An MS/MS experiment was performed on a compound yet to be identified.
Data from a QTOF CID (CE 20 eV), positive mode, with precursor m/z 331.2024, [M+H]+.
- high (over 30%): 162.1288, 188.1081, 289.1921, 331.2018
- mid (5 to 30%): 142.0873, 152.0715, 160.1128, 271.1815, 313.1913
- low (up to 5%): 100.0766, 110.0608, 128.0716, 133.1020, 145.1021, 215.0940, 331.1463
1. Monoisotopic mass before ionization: 330.1943
2. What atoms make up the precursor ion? C19H27N2O3+
3. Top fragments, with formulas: 289.1921 C17H25N2O2+; 188.1081 C12H14NO+; 162.1288 C11H16N+
4. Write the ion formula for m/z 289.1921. C17H25N2O2+
5. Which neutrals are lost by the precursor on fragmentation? C2H2O (ketene) to 289.1921
6. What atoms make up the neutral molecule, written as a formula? C19H26N2O3
7. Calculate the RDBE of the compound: 8
8. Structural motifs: amide, alcohol, benzene ring, piperidine
9. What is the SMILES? Cc1cc(C)c2c(c1)CN(C(=O)C1(O)CCCN(C(C)=O)C1)CC2
